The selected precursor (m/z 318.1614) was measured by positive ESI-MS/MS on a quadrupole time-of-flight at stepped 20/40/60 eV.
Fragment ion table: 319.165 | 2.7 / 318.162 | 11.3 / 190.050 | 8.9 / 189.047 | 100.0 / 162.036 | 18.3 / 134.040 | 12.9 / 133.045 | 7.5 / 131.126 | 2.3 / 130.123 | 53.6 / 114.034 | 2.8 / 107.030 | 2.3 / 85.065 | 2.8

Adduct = [M+H]+
Neutral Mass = 317.1540
Fragments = 189.047 C10H6FN2O+, 130.123 C7H16NO+
Formula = C17H20FN3O2
Rdbe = 9
Smiles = CCN(CC1CCCO1)C(=O)c1c[nH]nc1-c1ccccc1F
